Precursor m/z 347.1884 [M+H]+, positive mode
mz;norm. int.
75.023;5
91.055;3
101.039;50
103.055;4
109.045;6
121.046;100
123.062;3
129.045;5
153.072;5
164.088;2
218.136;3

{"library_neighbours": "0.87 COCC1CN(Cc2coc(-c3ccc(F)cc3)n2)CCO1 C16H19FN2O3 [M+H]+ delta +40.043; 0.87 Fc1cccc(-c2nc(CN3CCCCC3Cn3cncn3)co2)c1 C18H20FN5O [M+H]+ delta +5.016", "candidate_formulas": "C18H23FN4O2 (+1.8 ppm), C14H29ClF2N2O3 (-6.8 ppm), C13H21F3N8 (-8.7 ppm); 46 CHNOPSFCl formulas within 10 ppm", "formula": "C18H23FN4O2", "fragments": "153.072 C9H10FO+, 123.062 C8H8F+, 121.046 C8H6F+, 109.045 C7H6F+, 75.023 C6H3+", "smiles": "c1ccc(C(C)(OC)C(=O)N2CCCC(Cn3cncn3)C2)c(F)c1", "instrument": "Bruker timsTOF Pro 2", "collision_energy": "60 eV", "ccs": "177.1"}
